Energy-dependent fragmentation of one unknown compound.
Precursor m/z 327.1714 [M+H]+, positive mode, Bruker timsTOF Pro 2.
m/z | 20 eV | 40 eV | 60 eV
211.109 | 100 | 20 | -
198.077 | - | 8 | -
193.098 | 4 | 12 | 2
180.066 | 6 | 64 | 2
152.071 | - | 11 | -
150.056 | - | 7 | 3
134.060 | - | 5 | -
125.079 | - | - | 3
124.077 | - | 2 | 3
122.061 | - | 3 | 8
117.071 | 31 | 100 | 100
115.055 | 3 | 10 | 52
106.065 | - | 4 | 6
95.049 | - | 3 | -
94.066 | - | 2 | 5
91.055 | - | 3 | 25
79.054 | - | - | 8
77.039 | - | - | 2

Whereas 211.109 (C10H15N2O3+) is the most intense fragment under gentle conditions, 117.071 (C9H9+) prevails under harsh ones.
Question: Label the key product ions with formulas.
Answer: 211.109 C10H15N2O3+, 193.098 C10H13N2O2+, 180.066 C9H10NO3+, 152.071 C8H10NO2+, 117.071 C9H9+, 115.055 C9H7+, 91.055 C7H7+
Question: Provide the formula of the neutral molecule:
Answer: C19H22N2O3
Question: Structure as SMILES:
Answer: CN(C(=O)c1coc(C2CCOCC2)n1)C1CCc2ccccc21
